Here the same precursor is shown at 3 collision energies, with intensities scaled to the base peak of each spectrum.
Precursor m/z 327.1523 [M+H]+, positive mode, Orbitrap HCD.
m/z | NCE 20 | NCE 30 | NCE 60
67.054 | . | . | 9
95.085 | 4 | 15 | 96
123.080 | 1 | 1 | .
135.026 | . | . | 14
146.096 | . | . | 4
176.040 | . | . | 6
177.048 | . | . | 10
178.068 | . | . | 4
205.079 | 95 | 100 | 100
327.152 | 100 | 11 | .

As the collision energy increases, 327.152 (C19H23N2OS+) gives way to 205.079 (C11H13N2S+) as the dominant ion.
Molecular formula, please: C19H22N2OS. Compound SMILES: CCc1ccc(-c2csc(NC(=O)C3CC4CCC3C4)n2)cc1.
